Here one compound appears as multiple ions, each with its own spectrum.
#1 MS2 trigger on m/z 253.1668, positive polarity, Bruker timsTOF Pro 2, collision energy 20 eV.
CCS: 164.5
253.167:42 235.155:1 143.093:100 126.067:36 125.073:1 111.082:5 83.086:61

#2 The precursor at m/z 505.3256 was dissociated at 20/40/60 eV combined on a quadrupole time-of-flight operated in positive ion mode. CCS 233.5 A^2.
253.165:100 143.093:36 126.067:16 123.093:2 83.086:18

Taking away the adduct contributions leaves 252.1595 from 253.1668 as [M+H]+, 252.1592 from 505.3256 as [2M+H]+.
1. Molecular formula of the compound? C12H20N4O2
2. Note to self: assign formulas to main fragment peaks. from the [2M+H]+ precursor, 253.165 C12H21N4O2+, 143.093 C5H11N4O+, 126.067 C5H8N3O+, 83.086 C6H11+
3. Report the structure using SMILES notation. n1[nH]c(=O)[nH]c1CCCNC(=O)C1CCCCC1
4. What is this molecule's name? N-[3-(5-oxo-2,5-dihydro-1H-1,2,4-triazol-3-yl)propyl]cyclohexanecarboxamide
